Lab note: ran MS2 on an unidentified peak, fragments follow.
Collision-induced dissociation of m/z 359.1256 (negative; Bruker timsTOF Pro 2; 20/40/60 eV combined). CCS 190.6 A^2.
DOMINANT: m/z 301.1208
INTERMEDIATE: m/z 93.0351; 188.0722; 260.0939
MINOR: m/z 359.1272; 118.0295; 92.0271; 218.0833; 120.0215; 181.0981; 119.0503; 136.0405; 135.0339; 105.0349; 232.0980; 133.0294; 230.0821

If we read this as [M-H]-, the neutral should be 359.1256 + 1.0073 = 360.1329 Da.
93 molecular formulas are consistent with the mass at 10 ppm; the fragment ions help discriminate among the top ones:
C19H16N6O2 -1.7 ppm, 100%
C10H18FN10O2P -2.0 ppm, 100%
C18H20N2O6 +2.1 ppm, 100%
C16H22F2N2O3S +2.7 ppm, 100%
Fragment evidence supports C18H20N2O6 and C19H16N6O2 equally; accepted formula C18H20N2O6 at +2.1 ppm with RDBE 10.
How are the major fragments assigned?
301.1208 C16H17N2O4-, loss of C2H2O2
260.0939 C14H14NO4-, loss of C4H5NO2
188.0722 C11H10NO2-, loss of C7H9NO4
118.0295 C7H4NO-, loss of C11H15NO5
93.0351 C6H5O-, loss of C12H14N2O5
We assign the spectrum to 2-(4-{[4-(3-methyl-1,2-oxazol-5-yl)oxan-4-yl]carbamoyl}phenoxy)acetic acid, formula C18H20N2O6, SMILES n1oc(C2(NC(=O)c3ccc(OCC(=O)O)cc3)CCOCC2)cc1C.
